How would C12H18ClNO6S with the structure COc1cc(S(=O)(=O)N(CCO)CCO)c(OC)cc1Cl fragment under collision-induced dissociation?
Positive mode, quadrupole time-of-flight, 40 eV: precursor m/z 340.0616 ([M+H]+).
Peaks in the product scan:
143.0263, 42%
141.0106, 62%
125.9875, 34%
111.0001, 38%
108.0573, 85%
88.0759, 100%
77.0386, 57%
70.0654, 54%
CCS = 169.0
